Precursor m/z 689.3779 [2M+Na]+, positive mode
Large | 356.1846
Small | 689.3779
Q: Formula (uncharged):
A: C19H27NO4
Q: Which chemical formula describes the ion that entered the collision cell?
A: C38H54N2NaO8+
Q: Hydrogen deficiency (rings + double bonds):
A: 7
Q: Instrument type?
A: Bruker timsTOF Pro 2
Q: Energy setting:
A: stepped 20/40/60 eV
Q: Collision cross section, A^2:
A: 260.3
